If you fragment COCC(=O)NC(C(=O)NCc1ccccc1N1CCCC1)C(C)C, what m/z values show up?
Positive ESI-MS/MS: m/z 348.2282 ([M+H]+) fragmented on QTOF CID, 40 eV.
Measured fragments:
BIG PEAKS: 160.1125 [C11H14N+]
MID-SIZE PEAKS: 84.0807 [C5H10N+], 118.0655 [C8H8N+], 144.1024 [C7H14NO2+], 148.1123 [C10H14N+]
SMALL PEAKS: 91.0545 [C7H7+], 158.0969 [C11H12N+]
